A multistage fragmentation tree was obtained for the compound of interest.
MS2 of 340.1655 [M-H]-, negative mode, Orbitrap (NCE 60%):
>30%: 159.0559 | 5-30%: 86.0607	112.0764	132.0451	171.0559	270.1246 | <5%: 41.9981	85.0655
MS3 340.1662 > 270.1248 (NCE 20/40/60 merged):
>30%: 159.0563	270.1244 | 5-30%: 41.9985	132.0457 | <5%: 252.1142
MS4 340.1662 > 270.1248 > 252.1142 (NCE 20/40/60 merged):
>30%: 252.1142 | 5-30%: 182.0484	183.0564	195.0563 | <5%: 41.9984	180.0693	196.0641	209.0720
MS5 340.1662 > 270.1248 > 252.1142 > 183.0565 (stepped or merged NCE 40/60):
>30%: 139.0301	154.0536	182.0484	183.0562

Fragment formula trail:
C19H22N3O3- -(C4H6O)-> C15H16N3O2- -(H2O)-> C15H14N3O- -(C4H7N)-> C11H7N2O-
FORMULA: C19H23N3O3
SMILES: CCCC(=O)N1CCCC(C(=O)Nc2cccc3c(=O)[nH]ccc23)C1
